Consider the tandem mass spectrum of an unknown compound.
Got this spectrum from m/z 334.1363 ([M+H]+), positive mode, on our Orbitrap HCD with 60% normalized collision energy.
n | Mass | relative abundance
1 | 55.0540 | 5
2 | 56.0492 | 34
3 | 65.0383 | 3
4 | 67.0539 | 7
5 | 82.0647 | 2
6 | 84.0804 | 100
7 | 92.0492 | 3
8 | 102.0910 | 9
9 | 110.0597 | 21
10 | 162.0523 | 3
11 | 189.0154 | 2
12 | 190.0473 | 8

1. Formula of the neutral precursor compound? C14H18F3N3O3
2. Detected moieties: alcohol; urea; pyridine; piperidine; trifluoromethyl
3. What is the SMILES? O=C(NCc1cccnc1OCC(F)(F)F)N1CCCC(O)C1
